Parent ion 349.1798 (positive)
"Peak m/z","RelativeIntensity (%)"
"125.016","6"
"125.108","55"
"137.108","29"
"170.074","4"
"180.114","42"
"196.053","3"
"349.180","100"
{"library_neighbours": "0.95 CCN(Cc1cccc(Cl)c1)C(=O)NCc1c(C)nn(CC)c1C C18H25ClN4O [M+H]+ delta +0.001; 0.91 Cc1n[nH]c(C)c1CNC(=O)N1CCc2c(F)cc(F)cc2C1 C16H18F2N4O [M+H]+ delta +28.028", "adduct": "[M+H]+", "candidate_formulas": "C18H25ClN4O (+2.4 ppm), C14H29N4O2PS (-6.8 ppm), C11H21F5N6O (+8.1 ppm), C19H28N2S2 (+9.0 ppm), C12H24N6O6 (-9.2 ppm); 51 CHNOPSFCl formulas within 10 ppm", "formula": "C18H25ClN4O", "diagnostic_ions": "125.016 = chlorobenzyl", "groups": "urea; benzene ring; pyrazole; aryl chloride", "smiles": "CCN(Cc1ccccc1Cl)C(=O)NCc1c(C)nn(CC)c1C", "instrument": "Bruker timsTOF Pro 2", "collision_energy": "20 eV", "ccs": "184.1"}
